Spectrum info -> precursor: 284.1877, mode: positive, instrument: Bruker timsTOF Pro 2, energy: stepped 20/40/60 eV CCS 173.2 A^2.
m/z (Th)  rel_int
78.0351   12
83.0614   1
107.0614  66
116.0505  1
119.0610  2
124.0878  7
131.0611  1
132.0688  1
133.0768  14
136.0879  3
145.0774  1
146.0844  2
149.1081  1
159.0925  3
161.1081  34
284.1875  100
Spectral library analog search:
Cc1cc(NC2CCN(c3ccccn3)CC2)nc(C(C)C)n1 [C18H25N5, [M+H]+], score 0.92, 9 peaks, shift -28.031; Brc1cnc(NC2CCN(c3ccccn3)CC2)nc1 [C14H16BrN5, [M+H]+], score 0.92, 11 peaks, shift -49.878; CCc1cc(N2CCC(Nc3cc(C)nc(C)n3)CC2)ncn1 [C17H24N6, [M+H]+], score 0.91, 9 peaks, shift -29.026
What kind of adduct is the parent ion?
[M+H]+
What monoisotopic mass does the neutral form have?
283.1797
Best-fit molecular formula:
C16H21N5
Translate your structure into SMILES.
Cc1cc(NC2CCN(c3ccccn3)CC2)nc(C)n1
